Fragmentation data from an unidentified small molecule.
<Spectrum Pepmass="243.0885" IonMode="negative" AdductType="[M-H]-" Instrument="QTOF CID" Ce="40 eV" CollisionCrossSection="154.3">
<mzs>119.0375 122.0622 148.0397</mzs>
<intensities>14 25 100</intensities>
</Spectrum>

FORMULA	C12H12N4O2
SMILES	Cc1cccc(NC(=O)c2nccnc2N)c1O
